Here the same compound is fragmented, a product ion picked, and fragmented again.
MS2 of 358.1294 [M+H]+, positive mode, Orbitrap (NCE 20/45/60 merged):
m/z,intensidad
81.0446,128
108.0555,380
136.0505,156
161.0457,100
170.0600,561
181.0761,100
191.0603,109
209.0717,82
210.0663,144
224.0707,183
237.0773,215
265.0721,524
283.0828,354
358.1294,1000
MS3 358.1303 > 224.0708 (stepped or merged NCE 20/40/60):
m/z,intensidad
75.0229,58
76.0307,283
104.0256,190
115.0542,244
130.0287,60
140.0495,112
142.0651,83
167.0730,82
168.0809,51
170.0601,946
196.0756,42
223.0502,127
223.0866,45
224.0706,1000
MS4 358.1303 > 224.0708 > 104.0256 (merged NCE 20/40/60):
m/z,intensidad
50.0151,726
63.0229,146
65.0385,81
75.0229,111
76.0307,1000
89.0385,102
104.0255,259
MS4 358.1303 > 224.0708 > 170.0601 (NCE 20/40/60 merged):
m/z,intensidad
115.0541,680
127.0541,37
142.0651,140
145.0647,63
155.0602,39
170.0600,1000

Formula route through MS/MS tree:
C20H16N5O2+ -(C6H6N4)-> C14H10NO2+ -(C7H6NO)-> C7H4O+
C20H16N5O2+ -(C6H6N4)-> C14H10NO2+ -(C3H2O)-> C11H8NO+
{"formula": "C20H15N5O2", "smiles": "O=C(Nc1ccccc1)c1cccc(C(=O)Nc2ccc3nncn3c2)c1"}
